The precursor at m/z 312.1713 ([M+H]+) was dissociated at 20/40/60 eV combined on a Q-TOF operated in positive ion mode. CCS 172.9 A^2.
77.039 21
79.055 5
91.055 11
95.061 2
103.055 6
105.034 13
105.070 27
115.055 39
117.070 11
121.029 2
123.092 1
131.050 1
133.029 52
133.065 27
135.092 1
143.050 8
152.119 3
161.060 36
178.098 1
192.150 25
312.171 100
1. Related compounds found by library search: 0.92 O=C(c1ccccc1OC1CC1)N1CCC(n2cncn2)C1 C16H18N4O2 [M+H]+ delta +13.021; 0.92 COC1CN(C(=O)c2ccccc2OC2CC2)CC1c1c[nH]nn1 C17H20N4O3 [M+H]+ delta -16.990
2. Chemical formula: C18H21N3O2
3. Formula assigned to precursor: C18H22N3O2+
4. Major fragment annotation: 161.060 C10H9O2+, 133.029 C8H5O2+, 115.055 C9H7+
5. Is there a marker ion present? 105.034 = benzoyl; 77.039 = phenyl
6. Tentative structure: C(=O)(c1ccccc1OC1CC1)N1CCCC(c2ncc[nH]2)C1
